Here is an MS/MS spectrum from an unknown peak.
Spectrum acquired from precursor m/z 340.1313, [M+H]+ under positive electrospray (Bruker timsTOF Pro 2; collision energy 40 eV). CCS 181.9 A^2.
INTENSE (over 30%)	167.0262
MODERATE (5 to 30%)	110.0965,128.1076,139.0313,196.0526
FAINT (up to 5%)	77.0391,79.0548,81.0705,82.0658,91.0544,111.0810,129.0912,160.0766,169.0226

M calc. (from [M+H]+): 340.1313 - 1.0073 = 339.1240 Da
formula_candidates=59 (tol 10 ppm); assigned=C17H22ClNO4; error=+0.8 ppm; rdbe=7
Assign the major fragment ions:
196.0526 C10H11ClNO+, loss of C7H12O3
167.0262 C9H8ClO+, loss of C8H15NO3
139.0313 C8H8Cl+, loss of C9H15NO4
128.1076 C7H14NO+, loss of C10H9ClO3
110.0965 C7H12N+, loss of C10H11ClO4
91.0544 C7H7+, loss of C10H16ClNO4; benzyl/tropylium
82.0658 C5H8N+, loss of C12H15ClO4
81.0705 C6H9+, loss of C11H14ClNO4
Structural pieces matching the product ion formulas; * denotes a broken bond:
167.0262 *Cc1cc(Cl)cc2c1OCC2
128.1076 *NCC(*)C1CCOCC1
The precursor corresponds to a C17H22ClNO4 species with structure O=C(Cc1cc(Cl)cc2c1OCC2)NCC(O)C1CCOCC1.
